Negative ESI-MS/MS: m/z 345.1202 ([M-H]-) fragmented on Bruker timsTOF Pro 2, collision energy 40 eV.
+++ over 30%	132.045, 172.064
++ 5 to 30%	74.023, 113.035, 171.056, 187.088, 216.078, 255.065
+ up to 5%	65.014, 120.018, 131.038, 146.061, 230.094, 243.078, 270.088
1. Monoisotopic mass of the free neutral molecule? 346.1277
2. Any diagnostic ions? 74.023 = glycinate
3. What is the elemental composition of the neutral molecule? C16H18N4O5
4. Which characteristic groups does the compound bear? carboxylic acid, amide, methoxy, benzene ring, pyrazole
5. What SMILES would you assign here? c1(C(=O)NCC(=O)NCC(=O)O)ccn(-c2cc(C)ccc2OC)n1
